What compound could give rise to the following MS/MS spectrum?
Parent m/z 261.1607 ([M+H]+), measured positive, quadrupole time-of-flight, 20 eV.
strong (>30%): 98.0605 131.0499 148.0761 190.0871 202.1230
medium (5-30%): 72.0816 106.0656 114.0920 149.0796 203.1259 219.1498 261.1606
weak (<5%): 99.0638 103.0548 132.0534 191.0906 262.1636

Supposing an [M+H]+ ion, M works out to 261.1607 - 1.0073 = 260.1534 Da.
9 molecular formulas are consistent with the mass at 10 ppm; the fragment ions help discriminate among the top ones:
C15H20N2O2 +3.6 ppm, 94%
C10H21ClN6 +6.9 ppm, 61%
C8H17FN8O +9.6 ppm, 83%
Alternative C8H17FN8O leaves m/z 190.0871 unexplained; C15H20N2O2 annotates it as C11H12NO2+.
The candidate C15H20N2O2 wins on explained fragment intensity; error +3.6 ppm, RDBE 7.
Breaking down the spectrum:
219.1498 C13H19N2O+, loss of ketene (C2H2O)
202.1230 C13H16NO+, loss of C2H5NO
190.0871 C11H12NO2+, loss of pyrrolidine (C4H9N)
148.0761 C9H10NO+, loss of C6H11NO
131.0499 C9H7O+, loss of C6H14N2O
114.0920 C6H12NO+, loss of C9H9NO
106.0656 C7H8N+, loss of C8H13NO2
98.0605 C5H8NO+, loss of C10H13NO
72.0816 C4H10N+, loss of C11H11NO2
Top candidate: N-[3-oxo-1-phenyl-3-(pyrrolidin-1-yl)propyl]acetamide, C15H20N2O2, SMILES CC(=O)NC(CC(=O)N1CCCC1)c1ccccc1
The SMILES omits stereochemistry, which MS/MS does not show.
